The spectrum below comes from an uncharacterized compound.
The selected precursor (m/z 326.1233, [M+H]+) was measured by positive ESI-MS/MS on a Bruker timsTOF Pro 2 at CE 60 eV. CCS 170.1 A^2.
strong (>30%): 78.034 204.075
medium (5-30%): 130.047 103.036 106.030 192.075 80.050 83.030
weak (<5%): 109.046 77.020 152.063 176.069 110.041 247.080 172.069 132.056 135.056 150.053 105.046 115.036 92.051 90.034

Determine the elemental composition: C14H14F3N5O
SMILES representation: O=C(NCc1nnc2n1CC(C(F)(F)F)CC2)c1ccccn1
